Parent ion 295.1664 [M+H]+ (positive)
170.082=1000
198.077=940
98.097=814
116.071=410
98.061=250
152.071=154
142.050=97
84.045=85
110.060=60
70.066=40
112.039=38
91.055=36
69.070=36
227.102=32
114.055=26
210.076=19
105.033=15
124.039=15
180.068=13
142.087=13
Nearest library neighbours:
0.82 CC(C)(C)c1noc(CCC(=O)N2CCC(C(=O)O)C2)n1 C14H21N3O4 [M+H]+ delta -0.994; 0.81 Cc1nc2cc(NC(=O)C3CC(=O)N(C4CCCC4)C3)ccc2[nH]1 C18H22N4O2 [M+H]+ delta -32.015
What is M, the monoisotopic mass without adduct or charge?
294.1580
Candidate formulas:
C8H22N8O2S (+1.6 ppm), C13H27O5P (-1.7 ppm), C15H22N2O4 (+4.0 ppm), C20H22O2 (-9.7 ppm); 22 CHNOPSFCl formulas within 10 ppm
Chemical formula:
C15H22N2O4
Which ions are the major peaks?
198.077 C9H12NO4+; 170.082 C8H12NO3+; 116.071 C5H10NO2+; 98.097 C6H12N+; 98.061 C5H8NO+
Indicative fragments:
70.066 = pyrrolinium (proline/pyrrolidine immonium)
Functional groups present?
carboxylic acid, amide, lactam, pyrrolidine
Best-matching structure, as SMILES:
C1C(=O)N(C2CCCC2)CC1C(=O)N1CCC(C(=O)O)C1
Identity:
1-(1-cyclopentyl-5-oxopyrrolidine-3-carbonyl)pyrrolidine-3-carboxylic acid
Instrument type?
Bruker timsTOF Pro 2
CE:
40 eV
Collision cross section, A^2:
168.6
